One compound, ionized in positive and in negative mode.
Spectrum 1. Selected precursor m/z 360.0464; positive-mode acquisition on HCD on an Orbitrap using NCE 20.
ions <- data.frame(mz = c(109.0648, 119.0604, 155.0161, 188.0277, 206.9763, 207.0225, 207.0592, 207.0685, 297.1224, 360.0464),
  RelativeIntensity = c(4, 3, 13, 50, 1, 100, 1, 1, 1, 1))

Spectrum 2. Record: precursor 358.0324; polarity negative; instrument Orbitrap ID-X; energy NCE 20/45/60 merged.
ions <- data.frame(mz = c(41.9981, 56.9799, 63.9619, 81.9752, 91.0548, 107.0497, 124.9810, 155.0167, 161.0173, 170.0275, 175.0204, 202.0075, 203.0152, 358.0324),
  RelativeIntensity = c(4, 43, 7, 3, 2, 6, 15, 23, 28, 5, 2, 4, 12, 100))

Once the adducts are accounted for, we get 359.0391 from 360.0464 as [M+H]+; 359.0397 from 358.0324 as [M-H]-.
Molecular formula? C16H13N3O3S2
Top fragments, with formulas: from the [M+H]+ precursor, 188.0277 C9H6N3S+, 155.0161 C7H7O2S+
Output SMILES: Cc1ccc(S(=O)(=O)NC(=O)c2csc(-c3ccccn3)n2)cc1
